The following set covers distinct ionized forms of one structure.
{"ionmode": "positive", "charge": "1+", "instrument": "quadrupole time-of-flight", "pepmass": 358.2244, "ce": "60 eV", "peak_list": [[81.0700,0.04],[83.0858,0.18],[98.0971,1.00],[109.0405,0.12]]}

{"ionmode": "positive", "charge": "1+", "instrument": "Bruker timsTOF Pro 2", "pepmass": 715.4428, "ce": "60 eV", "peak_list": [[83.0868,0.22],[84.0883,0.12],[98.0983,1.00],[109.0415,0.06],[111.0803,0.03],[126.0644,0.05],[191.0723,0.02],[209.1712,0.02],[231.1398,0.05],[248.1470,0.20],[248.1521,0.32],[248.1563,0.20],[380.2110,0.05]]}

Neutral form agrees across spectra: 357.2171 from 358.2244 as [M+H]+, 357.2178 from 715.4428 as [2M+H]+.
Which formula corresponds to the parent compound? C19H27N5O2. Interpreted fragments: from the [2M+H]+ precursor, 248.1521 C12H18N5O+, 111.0803 C7H11O+, 109.0415 C5H5N2O+, 98.0983 C6H12N+, 83.0868 C6H11+. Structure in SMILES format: Cn1cc(-c2nc(C3CCCCCN3C(=O)C3CCCCC3)no2)cn1.
